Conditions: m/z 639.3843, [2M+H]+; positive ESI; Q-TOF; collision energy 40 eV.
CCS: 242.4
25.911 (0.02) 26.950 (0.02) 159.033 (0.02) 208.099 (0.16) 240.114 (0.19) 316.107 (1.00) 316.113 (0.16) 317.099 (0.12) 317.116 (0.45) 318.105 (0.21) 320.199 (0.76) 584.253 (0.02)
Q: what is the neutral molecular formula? C17H25N3O3. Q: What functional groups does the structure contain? amide; piperidine. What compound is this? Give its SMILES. Cc1ccc(C(=O)N2CCC(C3OCCC3C(N)=O)CC2)n1C. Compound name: (2R,3S)-2-[1-(1,5-dimethyl-1H-pyrrole-2-carbonyl)piperidin-4-yl]oxolane-3-carboxamide.
